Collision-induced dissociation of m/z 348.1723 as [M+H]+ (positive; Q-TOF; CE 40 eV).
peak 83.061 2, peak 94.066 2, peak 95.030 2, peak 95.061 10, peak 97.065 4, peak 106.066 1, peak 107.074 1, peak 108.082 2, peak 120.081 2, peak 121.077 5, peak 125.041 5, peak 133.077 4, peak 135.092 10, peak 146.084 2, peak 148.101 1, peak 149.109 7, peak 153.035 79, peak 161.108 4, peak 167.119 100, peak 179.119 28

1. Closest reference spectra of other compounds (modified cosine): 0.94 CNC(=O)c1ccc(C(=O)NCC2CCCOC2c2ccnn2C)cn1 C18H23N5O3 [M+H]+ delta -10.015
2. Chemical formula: C18H22FN3O3
3. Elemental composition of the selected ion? C18H23FN3O3+
4. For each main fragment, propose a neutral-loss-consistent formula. 161.108 C10H13N2+, 153.035 C8H6FO2+, 125.041 C7H6FO+
5. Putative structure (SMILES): c1(F)c(OC)cccc1C(=O)NCC1CCCOC1c1ccnn1C
6. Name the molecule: 2-fluoro-3-methoxy-N-{[(2R,3S)-2-(1-methyl-1H-pyrazol-5-yl)oxan-3-yl]methyl}benzamide
